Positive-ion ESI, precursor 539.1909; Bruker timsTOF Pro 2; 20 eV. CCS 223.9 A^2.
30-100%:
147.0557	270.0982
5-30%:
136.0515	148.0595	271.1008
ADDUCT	[2M+H]+
FORMULA	C13H11N5O2
FRAGMENTS	270.0982 C13H12N5O2+, 147.0557 C8H7N2O+, 136.0515 C6H6N3O+
NAME	N-[(2-oxo-2,3-dihydro-1H-1,3-benzodiazol-5-yl)methyl]pyrazine-2-carboxamide
SMILES	O=C(NCc1ccc2[nH]c(=O)[nH]c2c1)c1cnccn1
